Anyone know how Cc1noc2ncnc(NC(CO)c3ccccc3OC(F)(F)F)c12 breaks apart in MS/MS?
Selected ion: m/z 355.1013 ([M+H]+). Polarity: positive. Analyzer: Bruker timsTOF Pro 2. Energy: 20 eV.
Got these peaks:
[91.054,7%]
[107.024,4%]
[119.049,15%]
[124.051,4%]
[151.062,90%]
[185.041,8%]
[311.065,4%]
[324.059,5%]
[337.090,2%]
[355.101,100%]
